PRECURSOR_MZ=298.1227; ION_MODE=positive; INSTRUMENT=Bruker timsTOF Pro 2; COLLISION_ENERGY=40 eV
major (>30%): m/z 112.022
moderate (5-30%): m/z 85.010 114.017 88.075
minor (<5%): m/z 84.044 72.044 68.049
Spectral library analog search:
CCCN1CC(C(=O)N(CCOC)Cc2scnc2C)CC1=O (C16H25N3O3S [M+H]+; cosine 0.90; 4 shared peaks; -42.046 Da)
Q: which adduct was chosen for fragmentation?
[M+H]+
Candidate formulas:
C13H16F5NO (+0.7 ppm), C13H19N3O3S (+2.4 ppm), C11H16FN7S (-6.0 ppm), C15H17F2NO3 (-7.5 ppm), C14H20NO4P (+8.2 ppm); 31 CHNOPSFCl formulas within 10 ppm
Top-ranked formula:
C13H19N3O3S
Molecular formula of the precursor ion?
C13H20N3O3S+
What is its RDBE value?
6
Compound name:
(2R)-N-(2-methoxyethyl)-N-[(4-methyl-1,3-thiazol-5-yl)methyl]-5-oxopyrrolidine-2-carboxamide
Inferred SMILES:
COCCN(Cc1scnc1C)C(=O)C1CCC(=O)N1
